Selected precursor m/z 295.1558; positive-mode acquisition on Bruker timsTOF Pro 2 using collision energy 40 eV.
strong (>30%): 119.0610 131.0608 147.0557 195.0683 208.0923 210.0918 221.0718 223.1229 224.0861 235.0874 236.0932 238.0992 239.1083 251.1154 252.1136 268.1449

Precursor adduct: [M+H]+. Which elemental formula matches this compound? C17H18N4O. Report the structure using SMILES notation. CN1CCN(C(=O)c2cncnc2C2CC2)c2ccccc21.
